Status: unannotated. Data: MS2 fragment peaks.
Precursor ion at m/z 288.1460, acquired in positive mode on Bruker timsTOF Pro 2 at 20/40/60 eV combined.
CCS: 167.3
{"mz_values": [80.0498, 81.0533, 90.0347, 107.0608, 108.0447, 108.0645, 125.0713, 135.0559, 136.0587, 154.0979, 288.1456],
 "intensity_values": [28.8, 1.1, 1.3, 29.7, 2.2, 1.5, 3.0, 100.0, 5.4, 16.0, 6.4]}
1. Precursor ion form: [M+H]+
2. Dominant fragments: 135.0559 C7H7N2O+; 107.0608 C6H7N2+; 80.0498 C5H6N+
3. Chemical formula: C14H17N5O2
4. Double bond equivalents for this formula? 9
5. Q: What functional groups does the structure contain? amide, pyrrolidine, pyrazole
6. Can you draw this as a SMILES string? Cc1noc(C2CCN(C(=O)c3c[nH]nc3C3CC3)C2)n1
